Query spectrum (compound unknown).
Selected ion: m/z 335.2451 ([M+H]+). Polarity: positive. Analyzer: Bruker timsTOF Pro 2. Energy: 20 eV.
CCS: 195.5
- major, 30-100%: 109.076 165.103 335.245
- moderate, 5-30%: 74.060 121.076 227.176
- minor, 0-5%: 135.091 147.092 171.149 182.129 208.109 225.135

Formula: C18H30N4O2
Name: 3-(3-tert-butylcyclobutyl)-1-[2-(1-methyl-1H-pyrazol-5-yl)oxan-4-yl]urea
Smiles: O1CCC(NC(=O)NC2CC(C(C)(C)C)C2)CC1c1ccnn1C
